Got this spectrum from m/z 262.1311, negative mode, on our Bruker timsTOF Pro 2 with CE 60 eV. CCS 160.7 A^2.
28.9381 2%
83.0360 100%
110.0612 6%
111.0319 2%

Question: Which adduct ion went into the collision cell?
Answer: [M-H]-
Question: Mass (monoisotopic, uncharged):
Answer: 263.1382
Question: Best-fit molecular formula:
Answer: C12H17N5O2
Question: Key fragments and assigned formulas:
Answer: 110.0612 C6H8NO-; 83.0360 C2H3N4-
Question: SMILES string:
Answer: CC1(C(=O)Nc2nncn2C2CC2)CCCNC1=O
